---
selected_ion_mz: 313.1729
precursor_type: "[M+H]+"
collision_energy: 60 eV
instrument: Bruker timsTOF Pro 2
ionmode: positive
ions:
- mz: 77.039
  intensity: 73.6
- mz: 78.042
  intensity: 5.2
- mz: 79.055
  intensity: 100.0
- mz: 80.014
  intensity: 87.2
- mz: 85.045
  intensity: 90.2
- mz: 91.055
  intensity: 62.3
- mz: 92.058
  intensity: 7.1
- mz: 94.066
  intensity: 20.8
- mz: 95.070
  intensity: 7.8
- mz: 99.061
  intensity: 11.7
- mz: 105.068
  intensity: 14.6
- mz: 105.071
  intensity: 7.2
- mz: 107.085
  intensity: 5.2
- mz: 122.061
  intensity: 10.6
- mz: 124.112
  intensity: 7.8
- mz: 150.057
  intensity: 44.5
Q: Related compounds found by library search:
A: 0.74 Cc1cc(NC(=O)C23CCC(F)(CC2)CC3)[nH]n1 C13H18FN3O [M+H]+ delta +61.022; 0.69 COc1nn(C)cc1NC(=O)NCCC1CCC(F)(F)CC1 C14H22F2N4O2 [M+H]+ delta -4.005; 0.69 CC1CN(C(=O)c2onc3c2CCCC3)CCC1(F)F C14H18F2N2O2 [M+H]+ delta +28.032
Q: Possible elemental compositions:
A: C18H26ClFO (0.0 ppm), C16H22F2N2O2 (+2.2 ppm), C10H24N4O7 (+3.6 ppm), C15H24N2O5 (-9.3 ppm); 26 CHNOPSFCl formulas within 10 ppm
Q: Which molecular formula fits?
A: C16H22F2N2O2
Q: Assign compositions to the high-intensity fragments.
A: 150.057 C8H8NO2+; 85.045 C5H6F+; 80.014 C4H2NO+; 79.055 C6H7+; 77.039 C6H5+
Q: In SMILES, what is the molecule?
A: O=C(NCCC1CCC(F)(F)CC1)c1onc2c1CCCC2
